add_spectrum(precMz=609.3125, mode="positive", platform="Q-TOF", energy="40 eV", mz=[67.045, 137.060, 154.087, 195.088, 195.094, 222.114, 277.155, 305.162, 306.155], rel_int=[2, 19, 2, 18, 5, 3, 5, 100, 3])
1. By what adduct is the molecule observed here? [2M+H]+
2. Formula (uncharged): C15H20N4O3
3. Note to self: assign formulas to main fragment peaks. 305.162 C15H21N4O3+, 195.088 C8H11N4O2+, 137.060 C8H9O2+
4. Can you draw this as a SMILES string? CCc1oc(C(=O)N2CCC(O)(Cn3ccnn3)C2)cc1C
